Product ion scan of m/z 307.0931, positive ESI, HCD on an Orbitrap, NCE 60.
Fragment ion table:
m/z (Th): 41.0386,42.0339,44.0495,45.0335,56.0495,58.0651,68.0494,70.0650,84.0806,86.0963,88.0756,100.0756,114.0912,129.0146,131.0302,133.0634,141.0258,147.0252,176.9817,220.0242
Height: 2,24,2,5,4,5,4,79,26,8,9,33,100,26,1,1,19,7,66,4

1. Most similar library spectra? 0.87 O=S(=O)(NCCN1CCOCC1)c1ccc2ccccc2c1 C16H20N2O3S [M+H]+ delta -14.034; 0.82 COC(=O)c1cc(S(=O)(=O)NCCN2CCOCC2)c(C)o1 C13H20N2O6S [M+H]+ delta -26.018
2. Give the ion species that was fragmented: [M+H]+
3. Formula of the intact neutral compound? C12H16F2N2O3S
4. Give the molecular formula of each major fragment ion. 176.9817 C6H3F2O2S+; 114.0912 C6H12NO+; 70.0650 C4H8N+
5. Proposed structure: C(CNS(=O)(=O)c1c(F)cccc1F)N1CCOCC1
